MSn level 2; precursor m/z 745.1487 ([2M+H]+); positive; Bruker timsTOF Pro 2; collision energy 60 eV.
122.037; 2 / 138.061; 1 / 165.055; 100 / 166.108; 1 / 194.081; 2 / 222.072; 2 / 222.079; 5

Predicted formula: C14H14F2N4O4S. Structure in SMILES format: COc1ccc(C(=O)NCC(=O)Nc2nnc(C(F)F)s2)cc1OC.
